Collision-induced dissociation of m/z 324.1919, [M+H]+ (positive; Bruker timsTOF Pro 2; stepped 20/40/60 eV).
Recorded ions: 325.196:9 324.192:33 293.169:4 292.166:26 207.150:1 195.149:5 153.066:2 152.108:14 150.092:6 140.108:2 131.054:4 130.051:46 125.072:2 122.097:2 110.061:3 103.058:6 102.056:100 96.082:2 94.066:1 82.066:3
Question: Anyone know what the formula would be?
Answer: C16H25N3O4
Question: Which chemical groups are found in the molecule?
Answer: amide, lactam, methoxy, carbamate, piperidine
Question: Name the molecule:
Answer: methyl N-[2-(1-cyclopropyl-2-oxo-decahydro-1,6-naphthyridin-6-yl)-2-oxoethyl]-N-methylcarbamate
Question: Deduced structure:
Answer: COC(=O)N(C)CC(=O)N1CCC2C(CCC(=O)N2C2CC2)C1
